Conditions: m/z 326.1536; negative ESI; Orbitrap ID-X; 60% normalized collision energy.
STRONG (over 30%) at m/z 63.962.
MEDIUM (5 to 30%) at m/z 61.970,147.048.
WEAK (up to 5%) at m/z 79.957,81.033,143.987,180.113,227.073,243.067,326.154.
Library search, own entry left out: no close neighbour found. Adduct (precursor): [M-H]-. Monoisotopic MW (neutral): 327.1617. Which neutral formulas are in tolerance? C9H26N7O2PS (+0.8 ppm), C15H25N3O3S (-2.4 ppm), C23H21NO (-4.4 ppm); 17 CHNOPSFCl formulas within 5 ppm. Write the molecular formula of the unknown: C15H25N3O3S. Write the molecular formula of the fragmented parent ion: C15H24N3O3S-. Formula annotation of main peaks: 147.048 C6H11O2S-, 63.962 O2S-, 61.970 NOS-. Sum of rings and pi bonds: 5. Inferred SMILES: O=S(=O)(Nc1cnn(CC2CCOCC2)c1)C1CCCCC1.
